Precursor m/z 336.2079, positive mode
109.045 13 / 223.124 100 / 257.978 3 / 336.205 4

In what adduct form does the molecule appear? [M+H]+. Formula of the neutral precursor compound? C18H26FN3O2. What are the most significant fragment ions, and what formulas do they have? 223.124 C12H16FN2O+, 109.045 C7H6F+. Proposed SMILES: CCC(CC)NC(=O)NCC1CC(=O)N(Cc2ccc(F)cc2)C1. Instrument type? Orbitrap ID-X. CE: NCE 15.
